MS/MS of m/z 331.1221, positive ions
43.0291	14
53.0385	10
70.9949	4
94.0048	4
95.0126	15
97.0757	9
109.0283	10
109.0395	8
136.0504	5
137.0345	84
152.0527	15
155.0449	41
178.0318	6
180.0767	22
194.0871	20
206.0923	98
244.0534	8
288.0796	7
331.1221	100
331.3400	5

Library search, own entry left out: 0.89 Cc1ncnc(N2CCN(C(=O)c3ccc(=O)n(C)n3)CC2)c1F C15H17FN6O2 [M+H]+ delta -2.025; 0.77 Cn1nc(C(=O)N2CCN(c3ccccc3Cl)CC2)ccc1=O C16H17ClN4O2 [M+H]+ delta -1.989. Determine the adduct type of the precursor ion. [M+H-H2O]+. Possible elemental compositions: C16H20N4O3S (-0.6 ppm), C13H24ClF3N2OS (+1.1 ppm), C8H22ClFN8O2S (-1.5 ppm), C18H21ClN2O3 (+3.8 ppm); 43 CHNOPSFCl formulas within 5 ppm. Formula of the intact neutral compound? C16H20N4O3S. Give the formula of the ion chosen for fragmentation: C16H19N4O2S+. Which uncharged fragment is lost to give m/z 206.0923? C6H7NS. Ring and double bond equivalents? 9. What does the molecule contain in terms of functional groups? amide; alcohol; tertiary amine; piperazine; thiophene. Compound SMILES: Cn1nc(C(=O)N2CCN(CC(O)c3cccs3)CC2)ccc1=O. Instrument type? Orbitrap ID-X, MSn scans merged into one pseudo-MS2. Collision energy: NCE 20/40/45/60 merged.
